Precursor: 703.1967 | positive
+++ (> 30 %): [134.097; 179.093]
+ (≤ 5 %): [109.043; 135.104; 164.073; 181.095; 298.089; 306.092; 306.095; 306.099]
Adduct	[2M+H]+
Neutral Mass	351.0941
Formula	C17H18FNO4S
Smiles	c1ccc(S(=O)(=O)Nc2ccc(C(C)(C)C(=O)O)cc2)c(C)c1F
Instrument	Bruker timsTOF Pro 2
Collision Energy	60 eV
Ccs	256.5
